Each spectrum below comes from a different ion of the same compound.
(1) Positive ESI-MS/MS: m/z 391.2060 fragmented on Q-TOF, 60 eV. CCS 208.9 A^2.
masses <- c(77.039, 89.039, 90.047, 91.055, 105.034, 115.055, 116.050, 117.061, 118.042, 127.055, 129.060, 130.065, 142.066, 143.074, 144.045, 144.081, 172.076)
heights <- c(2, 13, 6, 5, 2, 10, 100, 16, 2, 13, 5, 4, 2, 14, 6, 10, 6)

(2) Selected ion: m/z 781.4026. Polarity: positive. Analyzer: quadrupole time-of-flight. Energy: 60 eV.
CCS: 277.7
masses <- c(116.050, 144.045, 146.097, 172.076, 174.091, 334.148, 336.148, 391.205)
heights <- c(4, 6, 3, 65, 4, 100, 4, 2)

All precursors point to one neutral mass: 390.1987 from 391.2060 as [M+H]+, 390.1977 from 781.4026 as [2M+H]+.
1. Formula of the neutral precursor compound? C21H30N2O3S
2. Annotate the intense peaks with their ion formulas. from the [M+H]+ precursor, 143.074 C10H9N+, 127.055 C10H7+, 117.061 C5H11NS+, 116.050 C8H6N+, 89.039 C7H5+
3. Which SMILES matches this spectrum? O=C(NC1CC1)c1ccc(CN(C2CC2)S(=O)(=O)CC2CCCCC2)cc1
